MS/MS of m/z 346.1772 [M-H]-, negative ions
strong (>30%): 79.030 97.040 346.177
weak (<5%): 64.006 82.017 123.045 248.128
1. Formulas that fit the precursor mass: C18H25N3O4 (-0.1 ppm), C11H22F5N7 (-3.5 ppm), C13H25F4N3O3 (+3.7 ppm), C11H22FN9O3 (+4.4 ppm); 21 CHNOPSFCl formulas within 5 ppm
2. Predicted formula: C18H25N3O4
3. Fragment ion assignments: 248.128 C14H18NO3-; 97.040 C4H5N2O-; 79.030 C4H3N2-
4. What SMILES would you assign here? c1cc(OCCCC)c(OC)cc1C(C)NC(=O)c1cc(=O)[nH]n1C
5. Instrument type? Orbitrap ID-X
6. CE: 20% (normalized)
